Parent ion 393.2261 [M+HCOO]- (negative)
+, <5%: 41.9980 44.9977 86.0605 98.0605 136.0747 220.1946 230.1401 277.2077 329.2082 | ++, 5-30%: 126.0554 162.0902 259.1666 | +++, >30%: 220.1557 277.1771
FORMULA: C17H28N6O2
FRAGMENTS: 277.1771 C13H21N6O-; 126.0554 C6H8NO2-; 86.0605 C4H8NO-
GROUPS: amide; tertiary amine; piperazine; pyrimidine
SMILES: CCCC(=O)NCC(=O)Nc1c(C)nc(N2CCN(C)CC2)nc1C
INSTRUMENT: Orbitrap ID-X
COLLISION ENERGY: NCE 60
